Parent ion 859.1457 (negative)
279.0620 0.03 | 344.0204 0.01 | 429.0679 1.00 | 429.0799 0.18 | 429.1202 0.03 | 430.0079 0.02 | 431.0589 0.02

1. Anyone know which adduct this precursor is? [2M-H]-
2. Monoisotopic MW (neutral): 430.0769
3. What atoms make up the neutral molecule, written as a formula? C19H18N4O4S2
4. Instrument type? Bruker timsTOF Pro 2
5. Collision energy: 60 eV
6. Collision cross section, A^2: 275.4
